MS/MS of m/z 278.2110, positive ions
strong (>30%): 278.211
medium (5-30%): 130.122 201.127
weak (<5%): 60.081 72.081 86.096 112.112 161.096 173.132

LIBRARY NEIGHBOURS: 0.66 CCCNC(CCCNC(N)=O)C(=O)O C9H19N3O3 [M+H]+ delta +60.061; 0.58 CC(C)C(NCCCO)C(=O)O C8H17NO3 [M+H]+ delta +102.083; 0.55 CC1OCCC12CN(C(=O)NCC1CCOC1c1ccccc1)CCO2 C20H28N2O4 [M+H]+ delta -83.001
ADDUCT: [M+H]+
NEUTRAL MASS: 277.2042
FORMULA: C17H27NO2
RDBE: 5
SMILES: Cc1ccc(OCC(O)C(C)NC(C)C)c2c1CCC2
NAME: Zenidolol
INSTRUMENT: Orbitrap ID-X
COLLISION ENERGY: NCE 20
